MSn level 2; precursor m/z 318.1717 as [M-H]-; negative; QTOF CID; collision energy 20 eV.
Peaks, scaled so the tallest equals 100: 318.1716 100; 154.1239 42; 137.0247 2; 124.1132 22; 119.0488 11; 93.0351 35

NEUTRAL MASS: 319.1784
PRECURSOR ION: C18H24NO4-
FRAGMENTS: 154.1239 C9H16NO-, 124.1132 C8H14N-, 93.0351 C6H5O-
FORMULA: C18H25NO4
RDBE: 7
GROUPS: carboxylic acid, tertiary amine, benzene ring, piperidine
SMILES: O=C(O)c1ccccc1OCCN1CCCC2(CCOCC2)C1
